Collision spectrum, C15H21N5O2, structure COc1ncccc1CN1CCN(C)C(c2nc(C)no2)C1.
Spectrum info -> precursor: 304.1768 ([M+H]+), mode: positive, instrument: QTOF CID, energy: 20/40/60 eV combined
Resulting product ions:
**abundant (over 30%)** 92.050 [C6H6N+],122.061 [C7H8NO+],220.145 [C12H18N3O+]
**less abundant (5 to 30%)** 94.066 [C6H8N+],98.085 [C5H10N2+],304.178 [C15H22N5O2+]
**low abundance (up to 5%)** 99.092 [C5H11N2+]
CCS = 168.2
